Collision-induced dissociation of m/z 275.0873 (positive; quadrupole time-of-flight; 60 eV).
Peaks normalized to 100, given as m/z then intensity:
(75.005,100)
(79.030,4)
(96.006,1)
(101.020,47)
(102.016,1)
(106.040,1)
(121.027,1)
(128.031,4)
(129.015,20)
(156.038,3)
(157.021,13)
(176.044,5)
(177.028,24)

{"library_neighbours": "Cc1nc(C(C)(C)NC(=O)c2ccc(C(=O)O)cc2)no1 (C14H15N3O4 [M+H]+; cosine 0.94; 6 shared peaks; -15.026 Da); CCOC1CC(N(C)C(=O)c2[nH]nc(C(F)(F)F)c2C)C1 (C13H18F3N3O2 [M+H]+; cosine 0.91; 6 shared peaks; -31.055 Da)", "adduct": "[M+H]+", "neutral_mass": "274.0790", "candidate_formulas": "C9H9F3N6O (+3.8 ppm), C8H19FN2O3S2 (-7.6 ppm), C12H8F2N6 (+7.9 ppm); 41 CHNOPSFCl formulas within 10 ppm", "formula": "C9H9F3N6O", "fragments": "177.028 C6H4F3N2O+; 176.044 C6H5F3N3+; 157.021 C6H3F2N2O+", "smiles": "Cc1c(C(F)(F)F)n[nH]c1C(=O)NCc1c[nH]nn1"}
